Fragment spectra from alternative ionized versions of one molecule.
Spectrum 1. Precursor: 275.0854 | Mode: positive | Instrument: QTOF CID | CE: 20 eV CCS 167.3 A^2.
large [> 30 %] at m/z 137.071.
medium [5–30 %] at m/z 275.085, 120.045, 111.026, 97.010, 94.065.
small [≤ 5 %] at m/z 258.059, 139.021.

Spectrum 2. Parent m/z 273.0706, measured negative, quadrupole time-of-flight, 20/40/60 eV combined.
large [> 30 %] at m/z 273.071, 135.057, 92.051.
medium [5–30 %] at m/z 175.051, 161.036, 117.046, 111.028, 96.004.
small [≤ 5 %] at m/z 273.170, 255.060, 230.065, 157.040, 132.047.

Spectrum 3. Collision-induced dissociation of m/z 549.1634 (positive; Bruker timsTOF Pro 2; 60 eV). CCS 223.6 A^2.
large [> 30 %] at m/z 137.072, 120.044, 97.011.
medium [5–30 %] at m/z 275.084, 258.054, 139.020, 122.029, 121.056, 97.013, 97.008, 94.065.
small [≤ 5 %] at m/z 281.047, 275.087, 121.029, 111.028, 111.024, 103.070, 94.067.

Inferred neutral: 274.0781 from 275.0854 as [M+H]+; 274.0779 from 273.0706 as [M-H]-; 274.0781 from 549.1634 as [2M+H]+
Formula: C14H14N2O2S
Fragments: from the [2M+H]+ precursor, 139.020 C7H7OS+; 137.072 C7H9N2O+; 120.044 C7H6NO+; 97.011 C5H5S+; 94.065 C6H8N+
Smiles: NC(=O)c1ccc(NC(=O)CCc2ccsc2)cc1
